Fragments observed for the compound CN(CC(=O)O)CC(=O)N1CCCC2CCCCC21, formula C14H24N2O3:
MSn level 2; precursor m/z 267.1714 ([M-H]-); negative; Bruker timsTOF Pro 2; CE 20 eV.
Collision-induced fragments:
<pre>
100.0401 100% C4H6NO2-
128.0347 47% C5H6NO3-
267.1713 38% C14H23N2O3-
84.0442 10% C4H6NO-
</pre>
